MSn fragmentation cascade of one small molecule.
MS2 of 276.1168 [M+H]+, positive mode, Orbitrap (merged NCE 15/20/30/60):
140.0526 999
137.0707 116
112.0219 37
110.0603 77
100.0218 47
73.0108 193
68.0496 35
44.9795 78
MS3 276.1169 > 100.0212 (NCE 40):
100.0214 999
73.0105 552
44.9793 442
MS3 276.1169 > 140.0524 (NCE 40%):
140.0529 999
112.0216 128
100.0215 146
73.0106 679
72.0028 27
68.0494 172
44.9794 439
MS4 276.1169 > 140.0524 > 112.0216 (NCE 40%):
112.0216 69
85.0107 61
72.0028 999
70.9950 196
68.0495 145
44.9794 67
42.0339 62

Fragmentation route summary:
C14H18N3OS+ -(C10H12N2O)-> C4H6NS+
C14H18N3OS+ -(C7H8N2O)-> C7H10NS+ -(C2H4)-> C5H6NS+
{"formula": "C14H17N3OS", "smiles": "Cc1cccc(C(=O)NC(C)(C)c2nc(C)cs2)n1"}
